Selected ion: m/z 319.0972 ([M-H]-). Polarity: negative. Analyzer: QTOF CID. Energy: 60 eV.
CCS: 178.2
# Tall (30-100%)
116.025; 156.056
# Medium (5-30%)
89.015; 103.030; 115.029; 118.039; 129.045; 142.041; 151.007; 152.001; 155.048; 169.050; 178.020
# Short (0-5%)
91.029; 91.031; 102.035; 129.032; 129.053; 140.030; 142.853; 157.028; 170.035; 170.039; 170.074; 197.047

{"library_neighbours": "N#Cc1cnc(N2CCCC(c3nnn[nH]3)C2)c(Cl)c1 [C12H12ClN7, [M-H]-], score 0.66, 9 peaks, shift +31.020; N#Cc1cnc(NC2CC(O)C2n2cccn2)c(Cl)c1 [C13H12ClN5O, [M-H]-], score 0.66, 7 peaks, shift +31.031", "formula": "C15H17ClN4O2", "smiles": "C1(N2CCC(Nc3ncc(C#N)cc3Cl)C2=O)CCOCC1"}
